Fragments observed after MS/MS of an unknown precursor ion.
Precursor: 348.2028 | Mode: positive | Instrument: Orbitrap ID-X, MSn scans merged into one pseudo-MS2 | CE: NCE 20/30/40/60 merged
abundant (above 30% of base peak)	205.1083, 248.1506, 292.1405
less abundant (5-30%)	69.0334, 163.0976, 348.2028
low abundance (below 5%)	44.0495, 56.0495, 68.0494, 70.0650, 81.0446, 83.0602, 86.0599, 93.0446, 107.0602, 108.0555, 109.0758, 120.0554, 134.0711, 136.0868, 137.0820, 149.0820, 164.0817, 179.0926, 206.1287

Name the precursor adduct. [M+H]+
Can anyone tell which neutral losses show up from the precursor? C4H8 (butene) to 292.1405, C5H8O2 (a Boc group, as isobutene + CO2) to 248.1506
Molecular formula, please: C17H25N5O3
Annotation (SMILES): c1(N2CCCC2=O)cncc(N2CCN(C(=O)OC(C)(C)C)CC2)n1
Identified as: tert-butyl 4-[6-(2-oxopyrrolidin-1-yl)pyrazin-2-yl]piperazine-1-carboxylate
